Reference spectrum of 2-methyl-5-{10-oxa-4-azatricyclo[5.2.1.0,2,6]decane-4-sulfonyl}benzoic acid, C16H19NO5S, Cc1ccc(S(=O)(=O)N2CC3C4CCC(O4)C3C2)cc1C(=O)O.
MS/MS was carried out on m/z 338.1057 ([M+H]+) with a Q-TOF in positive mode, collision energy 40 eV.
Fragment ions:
peak_list = [(77.039, 14.5), (79.055, 15.6), (80.050, 3.9), (82.066, 16.0), (91.055, 7.3), (93.071, 6.9), (107.050, 5.4), (111.105, 4.6), (119.050, 17.6), (120.081, 11.4), (135.045, 100.0), (139.100, 10.3), (183.012, 11.2), (199.007, 18.8)]
CCS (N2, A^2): 174.6
